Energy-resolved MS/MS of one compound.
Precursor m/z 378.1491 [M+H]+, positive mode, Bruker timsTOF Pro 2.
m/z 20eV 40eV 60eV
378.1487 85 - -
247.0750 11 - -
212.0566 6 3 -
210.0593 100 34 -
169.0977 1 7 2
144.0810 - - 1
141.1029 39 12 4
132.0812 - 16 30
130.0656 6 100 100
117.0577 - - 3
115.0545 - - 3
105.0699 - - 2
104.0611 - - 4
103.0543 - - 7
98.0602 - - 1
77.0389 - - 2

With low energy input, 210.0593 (C10H12NO2S+) is the prominent product ion; with high energy input, 130.0656 (C9H8N+) is.
{"fragments": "210.0593 C10H12NO2S+; 141.1029 C7H13N2O+; 132.0812 C9H10N+; 130.0656 C9H8N+", "formula": "C18H23N3O4S", "smiles": "CS(=O)(=O)N1Cc2ccccc2CC1C(=O)N1CCN2C(=O)CCC2C1", "name": "2-(2-methanesulfonyl-1,2,3,4-tetrahydroisoquinoline-3-carbonyl)-octahydropyrrolo[1,2-a]pyrazin-6-one"}
